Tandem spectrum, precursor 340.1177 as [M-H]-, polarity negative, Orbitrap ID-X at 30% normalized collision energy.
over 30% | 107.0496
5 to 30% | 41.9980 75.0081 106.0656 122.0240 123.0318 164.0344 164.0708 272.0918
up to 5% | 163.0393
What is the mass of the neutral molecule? 341.1263. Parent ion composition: C19H18NO5-. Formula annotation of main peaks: 164.0708 C9H10NO2-; 164.0344 C8H6NO3-; 122.0240 C6H4NO2-; 107.0496 C7H7O-; 41.9980 CNO-. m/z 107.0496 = C7H7O-. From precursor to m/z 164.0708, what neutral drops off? C10H8O3. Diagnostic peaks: 41.9980 = cyanate. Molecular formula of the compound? C19H19NO5. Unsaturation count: 11. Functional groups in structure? amide; alcohol; benzene ring; furan. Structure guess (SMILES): Cc1ccccc1OCC(=O)NCC(O)(c1ccoc1)c1ccco1.
